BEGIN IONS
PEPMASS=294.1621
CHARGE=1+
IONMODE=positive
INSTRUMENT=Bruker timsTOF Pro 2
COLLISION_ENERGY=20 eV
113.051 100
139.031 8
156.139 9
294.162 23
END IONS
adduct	[M+H]+
formula	C15H20FN3O2
smiles	O=C(NCC1CCOC2(CCC2)C1)Nc1ccncc1F
